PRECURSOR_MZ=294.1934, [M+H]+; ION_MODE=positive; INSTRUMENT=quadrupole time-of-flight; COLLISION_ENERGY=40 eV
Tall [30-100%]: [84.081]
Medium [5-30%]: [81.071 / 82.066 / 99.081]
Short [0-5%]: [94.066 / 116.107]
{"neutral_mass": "293.1852", "precursor_ion": "C14H24N5O2+", "fragments": "99.081 C6H11O+, 84.081 C5H10N+, 82.066 C5H8N+, 81.071 C6H9+", "formula": "C14H23N5O2", "rdbe": "6", "groups": "amide; secondary amine; piperidine", "smiles": "CC(NC(=O)c1cn(C2CCNCC2)nn1)C1CCCO1", "name": "N-[1-(oxolan-2-yl)ethyl]-1-(piperidin-4-yl)-1H-1,2,3-triazole-4-carboxamide"}
